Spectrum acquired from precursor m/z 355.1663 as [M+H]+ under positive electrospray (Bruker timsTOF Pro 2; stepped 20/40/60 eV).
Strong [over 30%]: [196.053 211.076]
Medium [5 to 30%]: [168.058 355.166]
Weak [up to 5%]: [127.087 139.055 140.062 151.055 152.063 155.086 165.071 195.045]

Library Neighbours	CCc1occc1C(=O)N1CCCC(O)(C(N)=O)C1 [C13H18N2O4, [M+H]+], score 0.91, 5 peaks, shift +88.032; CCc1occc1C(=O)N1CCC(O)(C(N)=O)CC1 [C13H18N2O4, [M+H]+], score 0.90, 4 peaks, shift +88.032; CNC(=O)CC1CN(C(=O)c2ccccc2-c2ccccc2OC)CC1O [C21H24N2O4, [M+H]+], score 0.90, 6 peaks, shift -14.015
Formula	C20H22N2O4
Fragments	211.076 C14H11O2+, 196.053 C13H8O2+, 168.058 C12H8O+, 165.071 C13H9+
Smiles	COc1ccccc1-c1ccccc1C(=O)N1CC(O)C(CC(N)=O)C1
Name	rac-2-[(3R,4S)-4-hydroxy-1-{2'-methoxy-[1,1'-biphenyl]-2-carbonyl}pyrrolidin-3-yl]acetamide
